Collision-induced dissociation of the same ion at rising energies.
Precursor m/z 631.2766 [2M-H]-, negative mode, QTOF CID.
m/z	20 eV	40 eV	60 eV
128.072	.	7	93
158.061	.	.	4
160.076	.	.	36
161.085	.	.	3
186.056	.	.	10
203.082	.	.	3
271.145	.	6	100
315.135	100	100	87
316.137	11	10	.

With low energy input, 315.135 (C17H19N2O4-) is the prominent product ion; with high energy input, 271.145 (C16H19N2O2-) is.
Question: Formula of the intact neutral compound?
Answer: C17H20N2O4
Question: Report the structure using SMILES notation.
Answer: O=C(O)C1CCCN(C(=O)CN2C(=O)CCc3ccccc32)C1
